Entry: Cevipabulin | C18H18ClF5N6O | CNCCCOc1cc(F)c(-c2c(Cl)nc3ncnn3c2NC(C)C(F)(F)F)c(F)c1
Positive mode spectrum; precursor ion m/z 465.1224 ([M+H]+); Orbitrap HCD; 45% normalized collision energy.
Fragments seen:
72.0804:100 358.0723:61 429.1462:18 261.0458:18 44.0493:18 262.0538:5 70.0648:5 235.0424:5 394.0498:4 301.0775:3 338.0674:2 57.0570:2
